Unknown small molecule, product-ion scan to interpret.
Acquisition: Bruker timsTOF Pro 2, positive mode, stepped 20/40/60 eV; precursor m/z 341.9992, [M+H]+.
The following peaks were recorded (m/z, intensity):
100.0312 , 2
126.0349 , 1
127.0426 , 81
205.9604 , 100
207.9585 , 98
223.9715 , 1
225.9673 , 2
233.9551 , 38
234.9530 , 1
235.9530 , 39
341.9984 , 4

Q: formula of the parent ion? C14H9BrN5O+
What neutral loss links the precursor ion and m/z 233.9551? C4H4N4
Give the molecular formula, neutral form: C14H8BrN5O
Structure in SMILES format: N#Cc1cn[nH]c1NC(=O)c1nc2ccccc2cc1Br
What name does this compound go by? 3-bromo-N-(4-cyano-1H-pyrazol-5-yl)quinoline-2-carboxamide
